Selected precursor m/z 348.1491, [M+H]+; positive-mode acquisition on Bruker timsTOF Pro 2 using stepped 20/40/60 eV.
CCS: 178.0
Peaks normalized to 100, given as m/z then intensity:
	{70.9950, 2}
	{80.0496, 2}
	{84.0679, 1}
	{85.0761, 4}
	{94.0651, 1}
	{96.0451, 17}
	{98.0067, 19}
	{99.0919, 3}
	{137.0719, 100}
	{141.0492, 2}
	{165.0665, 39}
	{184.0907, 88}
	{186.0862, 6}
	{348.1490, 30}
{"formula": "C16H21N5O2S", "smiles": "Cc1nc(C)c(CC(=O)N2CCN(Cc3cscn3)CC2)c(=O)[nH]1"}
